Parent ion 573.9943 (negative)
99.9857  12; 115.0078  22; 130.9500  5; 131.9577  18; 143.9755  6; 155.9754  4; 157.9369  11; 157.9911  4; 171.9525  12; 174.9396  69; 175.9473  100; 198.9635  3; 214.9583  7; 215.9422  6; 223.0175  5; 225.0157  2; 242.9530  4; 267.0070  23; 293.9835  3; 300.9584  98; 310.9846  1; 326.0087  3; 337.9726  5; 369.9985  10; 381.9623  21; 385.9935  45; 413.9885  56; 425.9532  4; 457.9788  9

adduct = [M-H]-
formula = C17H17N7O8S4
smiles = Cn1nnnc1SCC1=C(C(=O)O)N2C(=O)C(NC(=O)C3SC(=C(C(N)=O)C(=O)O)S3)(OC)C2SC1
name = cefotetan
instrument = Orbitrap ID-X
collision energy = NCE 15
